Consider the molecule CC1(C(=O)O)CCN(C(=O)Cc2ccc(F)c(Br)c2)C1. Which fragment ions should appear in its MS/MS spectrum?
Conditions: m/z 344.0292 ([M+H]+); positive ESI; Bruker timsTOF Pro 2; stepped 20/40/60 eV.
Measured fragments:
[84.081, 433] "C5H10N+"
[107.029, 58] "C7H4F+"
[108.037, 133] "C7H5F+"
[112.076, 137] "C6H10NO+"
[130.087, 216] "C6H12NO2+"
[186.956, 999] "C7H5BrF+"
[298.024, 155] "C13H14BrFNO+"
[344.029, 945] "C14H16BrFNO3+"
CCS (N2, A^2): 169.5
